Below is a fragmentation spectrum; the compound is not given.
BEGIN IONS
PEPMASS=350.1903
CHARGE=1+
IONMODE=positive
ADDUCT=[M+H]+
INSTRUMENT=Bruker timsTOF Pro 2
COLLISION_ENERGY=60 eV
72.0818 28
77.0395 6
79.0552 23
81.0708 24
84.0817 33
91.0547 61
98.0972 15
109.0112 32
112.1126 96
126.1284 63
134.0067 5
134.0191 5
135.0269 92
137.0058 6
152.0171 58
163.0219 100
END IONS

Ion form [M+H]+; neutral M computed as 350.1903 - 1.0073 = 349.1830.
For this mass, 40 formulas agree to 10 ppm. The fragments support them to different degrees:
C18H27N3O2S +1.8 ppm, 81%
C10H23N9O5 +2.3 ppm, 67%
C11H24FN9OS +6.2 ppm, 66%
The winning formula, C18H27N3O2S, shows a +1.8 ppm deviation and RDBE 7.
Fragment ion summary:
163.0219 C9H7OS+, loss of C9H21N3O
135.0269 C8H7S+, loss of C10H21N3O2
126.1284 C8H16N+, loss of C10H12N2O2S
112.1126 C7H14N+, loss of C11H14N2O2S
91.0547 C7H7+, loss of C11H21N3O2S
Structure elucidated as CCN1CCCCC1CNC(=O)c1ccccc1SC(C)C(N)=O; its formula is C18H27N3O2S.
